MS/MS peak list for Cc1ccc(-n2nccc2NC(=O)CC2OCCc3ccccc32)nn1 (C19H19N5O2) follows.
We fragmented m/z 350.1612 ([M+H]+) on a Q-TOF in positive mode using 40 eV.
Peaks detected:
91.0549 3
105.0706 12
109.0642 4
115.0553 5
129.0708 4
133.0656 100
159.0672 5
176.0939 77
202.0731 14
